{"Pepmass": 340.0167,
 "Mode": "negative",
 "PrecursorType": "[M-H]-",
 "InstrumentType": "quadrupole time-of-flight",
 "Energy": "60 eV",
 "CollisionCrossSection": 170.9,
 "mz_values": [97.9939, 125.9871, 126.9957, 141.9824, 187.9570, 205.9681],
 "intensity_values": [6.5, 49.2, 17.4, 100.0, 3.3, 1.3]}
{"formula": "C13H12ClN3O4S", "smiles": "S(=O)(=O)(Nc1cccc(NC(N)=O)c1)c1cc(Cl)ccc1O"}
